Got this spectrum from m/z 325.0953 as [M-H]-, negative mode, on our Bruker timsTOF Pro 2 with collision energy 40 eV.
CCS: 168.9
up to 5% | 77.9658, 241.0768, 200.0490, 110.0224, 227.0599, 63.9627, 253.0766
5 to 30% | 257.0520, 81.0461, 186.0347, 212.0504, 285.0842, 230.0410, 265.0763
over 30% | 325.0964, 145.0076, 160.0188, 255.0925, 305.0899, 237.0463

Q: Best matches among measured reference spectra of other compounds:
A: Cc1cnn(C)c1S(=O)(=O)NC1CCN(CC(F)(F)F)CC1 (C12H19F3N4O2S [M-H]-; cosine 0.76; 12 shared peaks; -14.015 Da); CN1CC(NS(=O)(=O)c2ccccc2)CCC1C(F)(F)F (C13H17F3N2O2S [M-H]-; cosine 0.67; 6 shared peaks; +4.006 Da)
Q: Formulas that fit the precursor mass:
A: C11H17F3N4O2S (+0.4 ppm), C16H20ClFN2S (+1.8 ppm), C11H20FN2O6P (-5.3 ppm), C11H20F2N4OS2 (-6.4 ppm); 62 CHNOPSFCl formulas within 10 ppm
Q: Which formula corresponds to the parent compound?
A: C11H17F3N4O2S
Q: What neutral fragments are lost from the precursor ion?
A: FH (hydrogen fluoride) to 305.0899
Q: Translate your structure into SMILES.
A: Cn1cnc(S(=O)(=O)NC2CCN(CC(F)(F)F)CC2)c1
